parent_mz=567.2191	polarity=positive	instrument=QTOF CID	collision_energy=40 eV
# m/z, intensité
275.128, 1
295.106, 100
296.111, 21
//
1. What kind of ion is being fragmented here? [2M+Na]+
2. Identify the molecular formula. C15H16N2O3
3. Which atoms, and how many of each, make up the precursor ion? C30H32N4NaO6+
4. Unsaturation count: 9
